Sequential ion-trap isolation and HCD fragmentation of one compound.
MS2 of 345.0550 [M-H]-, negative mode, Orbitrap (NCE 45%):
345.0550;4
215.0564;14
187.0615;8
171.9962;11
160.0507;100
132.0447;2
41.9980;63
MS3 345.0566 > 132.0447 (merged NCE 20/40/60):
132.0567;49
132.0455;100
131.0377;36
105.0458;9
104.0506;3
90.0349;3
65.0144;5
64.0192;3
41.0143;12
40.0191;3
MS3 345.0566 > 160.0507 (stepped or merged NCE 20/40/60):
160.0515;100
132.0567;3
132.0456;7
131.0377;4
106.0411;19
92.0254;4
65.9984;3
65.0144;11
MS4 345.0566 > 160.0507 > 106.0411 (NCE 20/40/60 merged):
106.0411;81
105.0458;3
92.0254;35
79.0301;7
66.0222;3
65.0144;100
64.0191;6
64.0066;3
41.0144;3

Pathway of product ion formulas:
C16H11ClFN4O2- -(C8H5ClFN3O)-> C8H6NO-
C16H11ClFN4O2- -(C8H5ClFNO)-> C8H6N3O- -(C3H2O)-> C5H4N3-
1. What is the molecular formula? C16H12ClFN4O2
2. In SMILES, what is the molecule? O=C(c1cc(F)ccc1Cl)N1CCc2nc3cc[nH]n3c(=O)c2C1
